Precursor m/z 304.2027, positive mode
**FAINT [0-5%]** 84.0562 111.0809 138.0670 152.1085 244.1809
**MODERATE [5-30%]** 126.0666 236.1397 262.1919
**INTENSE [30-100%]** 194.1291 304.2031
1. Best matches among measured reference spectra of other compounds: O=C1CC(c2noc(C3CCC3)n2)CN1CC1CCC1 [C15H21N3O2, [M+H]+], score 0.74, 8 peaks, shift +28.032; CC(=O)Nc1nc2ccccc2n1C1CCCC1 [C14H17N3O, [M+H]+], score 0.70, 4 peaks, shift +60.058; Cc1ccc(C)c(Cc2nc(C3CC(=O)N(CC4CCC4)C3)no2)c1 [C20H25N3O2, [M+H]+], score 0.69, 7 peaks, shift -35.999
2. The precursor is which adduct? [M+H]+
3. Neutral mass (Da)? 303.1947
4. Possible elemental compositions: C17H25N3O2 (+2.5 ppm), C15H30NO3P (-3.0 ppm), C16H30ClNO2 (-3.6 ppm); 10 CHNOPSFCl formulas within 10 ppm
5. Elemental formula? C17H25N3O2
6. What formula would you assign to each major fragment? 262.1919 C15H24N3O+; 236.1397 C12H18N3O2+; 194.1291 C10H16N3O+; 126.0666 C5H8N3O+
7. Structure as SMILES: C1(c2noc(CCC3CCC3)n2)CC(=O)N(CC2CCC2)C1
8. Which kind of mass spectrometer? Bruker timsTOF Pro 2
9. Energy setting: 20 eV
10. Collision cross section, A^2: 181.9
